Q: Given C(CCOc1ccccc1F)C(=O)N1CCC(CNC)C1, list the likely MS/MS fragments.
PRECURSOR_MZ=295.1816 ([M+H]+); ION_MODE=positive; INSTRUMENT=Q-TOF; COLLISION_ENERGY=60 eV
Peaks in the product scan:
m/z 69.0336, intensità 13
m/z 77.0393, intensità 11
m/z 84.0811, intensità 100
m/z 91.0546, intensità 9
m/z 95.0294, intensità 30
m/z 97.0449, intensità 20
m/z 109.0457, intensità 11
m/z 125.0402, intensità 30
